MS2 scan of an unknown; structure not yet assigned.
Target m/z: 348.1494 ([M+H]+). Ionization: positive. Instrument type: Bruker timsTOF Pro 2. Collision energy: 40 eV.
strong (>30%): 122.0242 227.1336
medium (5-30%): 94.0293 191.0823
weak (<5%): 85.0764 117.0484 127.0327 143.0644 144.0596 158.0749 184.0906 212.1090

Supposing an [M+H]+ ion, M works out to 348.1494 - 1.0073 = 347.1421 Da.
For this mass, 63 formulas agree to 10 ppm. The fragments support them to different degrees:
C16H21N5O2S +1.5 ppm, 100%
C13H22FN5O3S -1.8 ppm, 100%
C11H22ClN9S +4.0 ppm, 100%
No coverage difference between C16H21N5O2S and C11H22ClN9S was observed; formula = C16H21N5O2S (+1.5 ppm, RDBE 9).
My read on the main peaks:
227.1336 C10H19N4S+, loss of C6H3NO2
191.0823 C10H11N2O2+, loss of C6H11N3S
184.0906 C8H14N3S+, loss of C8H8N2O2
122.0242 C6H4NO2+, loss of C10H18N4S
94.0293 C5H4NO+, loss of C11H18N4OS
Rough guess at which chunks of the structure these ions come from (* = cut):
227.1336 *N1CCN(c2nc(C(C)(C)C)ns2)CC1
191.0823 *CCN(CC*)C(=O)c1ccc(=O)[nH]c1
122.0242 *C(=O)c1ccc(=O)[nH]c1
94.0293 *c1ccc(=O)[nH]c1
The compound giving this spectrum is 5-[4-(3-tert-butyl-1,2,4-thiadiazol-5-yl)piperazine-1-carbonyl]-1,2-dihydropyridin-2-one, C16H21N5O2S, SMILES CC(C)(C)c1nsc(N2CCN(C(=O)c3ccc(=O)[nH]c3)CC2)n1.
